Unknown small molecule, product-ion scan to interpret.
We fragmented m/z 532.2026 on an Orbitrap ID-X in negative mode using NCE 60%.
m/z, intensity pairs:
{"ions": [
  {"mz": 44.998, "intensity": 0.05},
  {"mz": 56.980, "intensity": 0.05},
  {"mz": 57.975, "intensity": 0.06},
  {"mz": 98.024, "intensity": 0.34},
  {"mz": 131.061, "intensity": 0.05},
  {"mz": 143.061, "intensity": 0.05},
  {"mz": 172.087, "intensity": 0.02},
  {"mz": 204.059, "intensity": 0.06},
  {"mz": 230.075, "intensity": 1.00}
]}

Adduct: [M+HCOO]-
Which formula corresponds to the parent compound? C27H29N5O2S
Output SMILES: Cc1ccc2[nH]cc(CCNC(=O)CCC(=O)N3CCSc4c3c(C)nn4-c3ccccc3)c2c1
